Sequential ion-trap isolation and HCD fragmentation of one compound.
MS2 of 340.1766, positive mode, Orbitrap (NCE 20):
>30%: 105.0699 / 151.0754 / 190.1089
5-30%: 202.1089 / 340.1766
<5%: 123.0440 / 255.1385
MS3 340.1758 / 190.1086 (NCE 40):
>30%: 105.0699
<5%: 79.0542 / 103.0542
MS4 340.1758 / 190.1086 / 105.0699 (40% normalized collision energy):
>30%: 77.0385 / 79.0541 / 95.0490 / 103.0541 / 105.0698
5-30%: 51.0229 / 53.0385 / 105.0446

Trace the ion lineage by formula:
C18H22N5O2+, minus C9H10O2 gives C9H12N5+, minus CH3N5 gives C8H9+
Adduct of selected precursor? [M+H]+. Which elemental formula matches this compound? C18H21N5O2. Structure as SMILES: CCOc1cccc(CNc2nn[nH]n2)c1OCc1ccc(C)cc1.
